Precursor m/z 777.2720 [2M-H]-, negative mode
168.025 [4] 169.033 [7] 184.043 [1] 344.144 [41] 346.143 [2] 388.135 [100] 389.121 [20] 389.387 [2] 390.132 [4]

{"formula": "C19H23N3O4S", "groups": "carboxylic acid, tertiary amine, sulfonamide, benzene ring, pyridine, piperazine", "smiles": "Cc1ccc(S(=O)(=O)N2CCN(Cc3ncccc3C(=O)O)CC2)cc1C", "instrument": "Bruker timsTOF Pro 2", "collision_energy": "stepped 20/40/60 eV", "ccs": "270.7"}
